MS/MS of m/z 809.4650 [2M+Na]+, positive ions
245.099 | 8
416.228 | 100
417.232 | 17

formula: C19H31N5O4
instrument: Bruker timsTOF Pro 2
collision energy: 60 eV
ccs: 278.9
